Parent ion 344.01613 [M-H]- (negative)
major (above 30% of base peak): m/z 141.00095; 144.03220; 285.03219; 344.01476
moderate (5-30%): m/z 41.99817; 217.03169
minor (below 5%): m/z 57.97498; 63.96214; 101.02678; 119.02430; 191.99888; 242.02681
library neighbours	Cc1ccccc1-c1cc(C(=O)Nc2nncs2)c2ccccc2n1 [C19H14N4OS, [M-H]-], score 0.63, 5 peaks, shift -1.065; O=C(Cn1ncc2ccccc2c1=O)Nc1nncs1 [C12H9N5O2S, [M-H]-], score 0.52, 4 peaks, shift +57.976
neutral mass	345.0242
candidate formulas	C15H11N3O3S2 (-2.3 ppm), C7H16Cl2F2N3O4P (+3.0 ppm), C9H7F4N3O7 (+4.0 ppm); 60 CHNOPSFCl formulas within 5 ppm
formula	C15H11N3O3S2
fragments	217.03169 C12H9O2S-, 141.00095 C6H5O2S-, 101.02678 C7H3N-, 41.99817 CNO-
smiles	O=C(Nc1nncs1)c1ccc(S(=O)(=O)c2ccccc2)cc1
instrument	Orbitrap ID-X, MSn scans merged into one pseudo-MS2
collision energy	stepped or merged NCE 20/30/40/60
